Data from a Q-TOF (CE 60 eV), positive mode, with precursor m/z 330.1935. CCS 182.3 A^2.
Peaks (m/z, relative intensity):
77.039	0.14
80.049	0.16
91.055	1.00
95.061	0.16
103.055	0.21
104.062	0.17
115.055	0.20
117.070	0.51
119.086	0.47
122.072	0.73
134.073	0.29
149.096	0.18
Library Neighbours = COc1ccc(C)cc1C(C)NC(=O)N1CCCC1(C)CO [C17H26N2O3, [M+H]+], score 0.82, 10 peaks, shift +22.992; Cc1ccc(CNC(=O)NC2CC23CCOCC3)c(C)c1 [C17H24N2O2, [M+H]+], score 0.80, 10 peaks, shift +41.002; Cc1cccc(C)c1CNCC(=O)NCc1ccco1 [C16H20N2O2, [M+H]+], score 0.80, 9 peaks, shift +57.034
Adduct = [M+H]+
Formula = C17H23N5O2
Fragments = 149.096 C10H13O+, 122.072 C6H8N3+, 119.086 C9H11+, 117.070 C9H9+, 115.055 C9H7+, 104.062 C8H8+, 103.055 C8H7+, 91.055 C7H7+
Diagnostic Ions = 91.055 = benzyl/tropylium; 77.039 = phenyl
Smiles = COc1ccc(C)cc1C(C)NC(=O)NCCNc1ncccn1
